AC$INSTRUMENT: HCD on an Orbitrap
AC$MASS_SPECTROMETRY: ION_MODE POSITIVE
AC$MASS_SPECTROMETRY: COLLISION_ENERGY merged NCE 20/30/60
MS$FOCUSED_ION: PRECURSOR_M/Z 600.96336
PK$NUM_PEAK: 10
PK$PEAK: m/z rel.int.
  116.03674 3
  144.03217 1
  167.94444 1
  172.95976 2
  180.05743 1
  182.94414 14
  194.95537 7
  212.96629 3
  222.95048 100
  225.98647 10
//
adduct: [M+H]+
formula: C25H19Br2ClN4O2
smiles: c1nn2cc(Br)ccc2c1C(=O)N1CCN(C(=O)c2ccc(Br)cc2)C(c2ccc(Cl)cc2)C1
name: eIF4A3-IN-2
